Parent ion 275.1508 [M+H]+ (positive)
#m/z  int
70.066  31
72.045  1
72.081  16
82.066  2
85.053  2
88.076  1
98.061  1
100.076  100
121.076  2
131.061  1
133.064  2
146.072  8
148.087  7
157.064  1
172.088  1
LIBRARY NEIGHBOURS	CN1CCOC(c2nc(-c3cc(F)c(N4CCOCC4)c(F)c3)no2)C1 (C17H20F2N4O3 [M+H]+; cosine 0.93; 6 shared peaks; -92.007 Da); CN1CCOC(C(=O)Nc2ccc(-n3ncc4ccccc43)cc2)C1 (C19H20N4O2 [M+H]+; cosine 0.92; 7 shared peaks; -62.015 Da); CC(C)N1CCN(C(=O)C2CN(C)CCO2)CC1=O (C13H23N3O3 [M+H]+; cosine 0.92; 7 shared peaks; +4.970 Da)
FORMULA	C14H18N4O2
PRECURSOR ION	C14H19N4O2+
FRAGMENTS	148.087 C8H10N3+, 146.072 C8H8N3+, 100.076 C5H10NO+, 72.081 C4H10N+, 70.066 C4H8N+
SMILES	Cc1cc2[nH]ncc2cc1NC(=O)C1CN(C)CCO1
INSTRUMENT	Bruker timsTOF Pro 2
COLLISION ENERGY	40 eV
CCS	176.0
